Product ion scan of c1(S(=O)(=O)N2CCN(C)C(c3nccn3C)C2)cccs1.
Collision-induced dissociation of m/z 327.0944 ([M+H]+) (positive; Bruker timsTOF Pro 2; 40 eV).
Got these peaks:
Weak, below 5%: m/z 82.053 [C4H6N2+]; 136.088 [C7H10N3+]
Medium, 5-30%: m/z 98.084 [C5H10N2+]; 245.042 [C9H13N2O2S2+]
Strong, above 30% of base peak: m/z 83.061 [C4H7N2+]; 97.077 [C5H9N2+]
CCS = 166.8
